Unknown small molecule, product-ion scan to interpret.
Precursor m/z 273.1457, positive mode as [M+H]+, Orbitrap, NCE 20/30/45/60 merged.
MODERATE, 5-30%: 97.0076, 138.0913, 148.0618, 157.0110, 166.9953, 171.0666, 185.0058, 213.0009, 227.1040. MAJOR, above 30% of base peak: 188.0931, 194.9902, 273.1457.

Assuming [M+H]+, subtracting the adduct gives 273.1457 - 1.0073 = 272.1384 Da for the neutral.
Even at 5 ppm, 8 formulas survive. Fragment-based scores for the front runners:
C13H16N6O -0.5 ppm, 55%
C8H16F4N6 +4.3 ppm, 36%
C10H17FN6O2 -4.7 ppm, 8%
The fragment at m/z 138.0913 argues against C8H16F4N6, since only C13H16N6O gives a fit, namely C8H12NO+.
Fragments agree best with C13H16N6O, which has 9 rings plus double bonds and a -0.5 ppm error.
Fragment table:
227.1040 C11H11N6+, loss of C2H6O
188.0931 C9H10N5+, loss of C4H7NO
171.0666 C9H7N4+, loss of C4H10N2O
148.0618 C6H6N5+, loss of C7H11NO
138.0913 C8H12NO+, loss of C5H5N5
Pieces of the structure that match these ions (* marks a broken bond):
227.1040 *CCN(*)C1CCN(c2ncnc3nc[nH]c23)C1
188.0931 *C1CCN(c2ncnc3nc[nH]c23)C1
138.0913 *CCC(C*)N1CCCC1=O
The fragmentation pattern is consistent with O=C1CCCN1C1CCN(c2ncnc3nc[nH]c23)C1, formula C13H16N6O.
